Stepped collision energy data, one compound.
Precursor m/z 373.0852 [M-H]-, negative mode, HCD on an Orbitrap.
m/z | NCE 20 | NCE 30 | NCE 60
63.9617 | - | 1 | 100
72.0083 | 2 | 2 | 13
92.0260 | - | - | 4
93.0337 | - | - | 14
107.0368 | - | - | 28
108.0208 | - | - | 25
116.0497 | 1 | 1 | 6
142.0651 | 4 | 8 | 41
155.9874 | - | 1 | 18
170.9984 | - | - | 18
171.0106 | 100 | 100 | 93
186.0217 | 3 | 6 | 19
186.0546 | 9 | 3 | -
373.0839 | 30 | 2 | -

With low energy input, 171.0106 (C7H7O3S-) is the prominent product ion; with high energy input, 63.9617 (O2S-) is.
FRAGMENTS	186.0217 C7H8NO3S-, 171.0106 C7H7O3S-, 170.9984 C6H5NO3S-, 155.9874 C6H4O3S-, 142.0651 C10H8N-, 93.0337 C6H5O-, 72.0083 C2H2NO2-, 63.9617 O2S-
FORMULA	C18H18N2O5S
SMILES	COc1ccc(S(=O)(=O)NC(Cc2c[nH]c3ccccc23)C(=O)O)cc1
